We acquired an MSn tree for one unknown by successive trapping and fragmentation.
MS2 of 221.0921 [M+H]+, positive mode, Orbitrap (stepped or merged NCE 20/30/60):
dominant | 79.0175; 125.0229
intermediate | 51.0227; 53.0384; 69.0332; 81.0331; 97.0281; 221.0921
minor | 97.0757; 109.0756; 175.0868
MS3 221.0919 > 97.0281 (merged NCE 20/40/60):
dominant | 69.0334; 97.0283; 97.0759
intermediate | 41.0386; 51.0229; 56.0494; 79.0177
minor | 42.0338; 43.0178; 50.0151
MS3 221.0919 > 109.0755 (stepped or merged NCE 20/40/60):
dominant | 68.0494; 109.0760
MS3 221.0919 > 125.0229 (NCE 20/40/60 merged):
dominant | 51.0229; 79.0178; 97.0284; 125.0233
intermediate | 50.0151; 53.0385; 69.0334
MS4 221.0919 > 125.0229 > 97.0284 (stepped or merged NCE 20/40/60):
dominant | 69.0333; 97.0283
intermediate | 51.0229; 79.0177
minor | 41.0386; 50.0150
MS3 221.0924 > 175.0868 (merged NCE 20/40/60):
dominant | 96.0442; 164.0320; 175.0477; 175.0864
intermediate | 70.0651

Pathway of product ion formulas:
C11H13N2O3+ -(C6H8N2O)-> C5H5O2+
C11H13N2O3+ -(C5H4O3)-> C6H9N2+
C11H13N2O3+ -(C5H8N2)-> C6H5O3+ -(CO)-> C5H5O2+
C11H13N2O3+ -(CH2O2)-> C10H11N2O+
1. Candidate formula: C11H12N2O3
2. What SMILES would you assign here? Cc1cc(C)n(Cc2ccc(C(=O)O)o2)n1
